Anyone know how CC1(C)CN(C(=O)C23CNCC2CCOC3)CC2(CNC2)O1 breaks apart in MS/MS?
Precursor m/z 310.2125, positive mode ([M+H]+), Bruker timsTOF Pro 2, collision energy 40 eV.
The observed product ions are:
{"Mz": [126.0917, 169.1339, 97.0652, 125.0598, 154.0869, 82.0656, 140.1073, 108.0811, 79.0549, 94.0652, 281.1869, 98.0969],
 "int": [100, 50, 45, 39, 29, 22, 16, 12, 10, 10, 10, 8]}
CCS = 137.2
